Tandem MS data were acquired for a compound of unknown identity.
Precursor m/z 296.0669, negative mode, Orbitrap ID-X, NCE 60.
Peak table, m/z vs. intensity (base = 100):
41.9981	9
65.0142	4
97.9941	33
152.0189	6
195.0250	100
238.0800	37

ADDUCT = [M-H]-
NEUTRAL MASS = 297.0747
PRECURSOR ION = C13H12F2N3OS-
FRAGMENTS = 152.0189 C7H2F2N2-, 97.9941 C3H2N2S-, 41.9981 CNO-
DIAGNOSTIC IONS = 41.9981 = cyanate
FORMULA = C13H13F2N3OS
RDBE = 8
GROUPS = amide, aniline nitrogen, benzene ring, thiazole, aryl fluoride
SMILES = CCCNc1c(F)cc(C(=O)Nc2nccs2)cc1F
